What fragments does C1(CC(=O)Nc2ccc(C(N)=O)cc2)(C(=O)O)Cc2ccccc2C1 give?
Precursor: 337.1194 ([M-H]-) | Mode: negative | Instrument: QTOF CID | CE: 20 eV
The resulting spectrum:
strong (>30%): 135.056 201.056 337.119
medium (5-30%): 157.066 293.129 319.108
weak (<5%): 92.050 183.045
